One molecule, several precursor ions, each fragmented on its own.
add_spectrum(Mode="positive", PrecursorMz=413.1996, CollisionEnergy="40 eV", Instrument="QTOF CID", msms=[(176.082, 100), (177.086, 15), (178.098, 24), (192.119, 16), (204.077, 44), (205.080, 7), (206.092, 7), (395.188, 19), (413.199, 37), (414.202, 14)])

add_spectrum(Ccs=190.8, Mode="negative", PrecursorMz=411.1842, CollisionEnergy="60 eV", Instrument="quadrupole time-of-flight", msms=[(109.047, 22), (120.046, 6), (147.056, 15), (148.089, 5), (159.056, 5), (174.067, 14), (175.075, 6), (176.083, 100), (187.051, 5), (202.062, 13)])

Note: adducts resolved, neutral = 412.1923 from 413.1996 as [M+H]+; 412.1915 from 411.1842 as [M-H]-.
{"formula": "C22H25FN4O3", "fragments": "from the [M-H]- precursor, 202.062 C10H8N3O2-, 176.083 C9H10N3O-, 174.067 C9H8N3O-, 147.056 C8H7N2O-, 109.047 C7H6F-", "smiles": "Cc1nc2cc(=O)[nH]n2c(C)c1CC(=O)N1CCC(O)(Cc2ccc(F)cc2)CC1"}
